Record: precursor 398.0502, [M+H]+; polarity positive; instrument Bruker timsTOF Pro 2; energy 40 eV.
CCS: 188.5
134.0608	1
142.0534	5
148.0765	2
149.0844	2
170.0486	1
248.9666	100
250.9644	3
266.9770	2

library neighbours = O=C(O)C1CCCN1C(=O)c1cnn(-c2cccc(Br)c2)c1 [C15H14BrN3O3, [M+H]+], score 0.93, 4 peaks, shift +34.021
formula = C19H16BrN3O2
precursor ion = C19H17BrN3O2+
fragments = 248.9666 C10H6BrN2O+, 142.0534 C9H6N2+
smiles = COc1ccc2c(c1)CCN2C(=O)c1ccn(-c2cccc(Br)c2)n1
